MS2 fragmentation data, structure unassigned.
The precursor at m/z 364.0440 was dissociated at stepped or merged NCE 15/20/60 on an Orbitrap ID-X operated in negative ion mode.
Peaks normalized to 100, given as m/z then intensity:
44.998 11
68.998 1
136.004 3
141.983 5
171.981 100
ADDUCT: [M+HCOO]-
FORMULA: C12H14ClNO7
SMILES: CC1OC(Oc2ccc([N+](=O)[O-])cc2Cl)C(O)C(O)C1O
